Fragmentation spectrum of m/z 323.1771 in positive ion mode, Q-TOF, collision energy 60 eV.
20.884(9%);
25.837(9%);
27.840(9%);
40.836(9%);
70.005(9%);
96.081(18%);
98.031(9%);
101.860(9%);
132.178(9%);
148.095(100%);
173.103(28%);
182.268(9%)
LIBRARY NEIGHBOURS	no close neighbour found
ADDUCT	[M+H]+
FORMULA	C17H23FN2O3
FRAGMENTS	173.103 C8H15NO3+, 96.081 C6H10N+, 70.005 C3H2O2+
SMILES	COC1CCCCN(CC(=O)NCCc2ccccc2F)C1=O
